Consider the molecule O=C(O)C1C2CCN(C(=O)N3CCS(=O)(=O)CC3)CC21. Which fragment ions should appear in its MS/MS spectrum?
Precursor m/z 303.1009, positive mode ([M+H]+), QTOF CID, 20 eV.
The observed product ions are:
peak	mass/charge	Abund [%]
1	79.055	13
2	122.061	14
3	140.071	79
4	150.055	32
5	162.022	16
6	168.066	100
7	285.091	16
8	303.102	13
